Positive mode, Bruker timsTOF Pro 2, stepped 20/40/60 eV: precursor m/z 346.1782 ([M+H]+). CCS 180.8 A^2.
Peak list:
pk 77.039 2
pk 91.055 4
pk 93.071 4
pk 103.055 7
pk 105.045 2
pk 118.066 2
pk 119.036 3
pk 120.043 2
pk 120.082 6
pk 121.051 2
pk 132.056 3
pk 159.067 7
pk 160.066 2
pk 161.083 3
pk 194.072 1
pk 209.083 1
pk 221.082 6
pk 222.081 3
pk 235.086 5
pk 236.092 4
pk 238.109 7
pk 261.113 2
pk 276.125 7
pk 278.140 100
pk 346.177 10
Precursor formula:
C19H20N7+
Annotate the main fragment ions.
278.140 C16H16N5+; 238.109 C13H12N5+; 159.067 C8H7N4+
m/z 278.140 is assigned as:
C16H16N5+
Write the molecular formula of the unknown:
C19H19N7
Sum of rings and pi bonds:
14
SMILES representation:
c1(CNc2ncnc3c2ncn3C2CC2)ccccc1Cn1ccnc1
